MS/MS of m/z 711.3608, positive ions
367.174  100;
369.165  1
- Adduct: [2M+Na]+
- Composition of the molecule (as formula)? C18H24N4O3
- Peak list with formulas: 367.174 C18H24N4NaO3+
- Which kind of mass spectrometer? Bruker timsTOF Pro 2
- CE: 20 eV
- Collision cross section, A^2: 270.4
